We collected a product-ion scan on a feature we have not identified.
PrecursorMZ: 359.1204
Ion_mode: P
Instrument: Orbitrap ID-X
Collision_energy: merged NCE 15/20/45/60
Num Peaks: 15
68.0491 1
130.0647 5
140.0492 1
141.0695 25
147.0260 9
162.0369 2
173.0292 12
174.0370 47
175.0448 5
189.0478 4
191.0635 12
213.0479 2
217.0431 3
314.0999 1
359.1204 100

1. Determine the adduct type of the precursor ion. [M+H]+
2. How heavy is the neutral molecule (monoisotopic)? 358.1140
3. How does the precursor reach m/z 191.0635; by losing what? C12H8O
4. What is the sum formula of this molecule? C22H18N2OS
5. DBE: 15
6. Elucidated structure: O=C(Cc1cccc2ccccc12)NCc1cncc(-c2ccsc2)c1
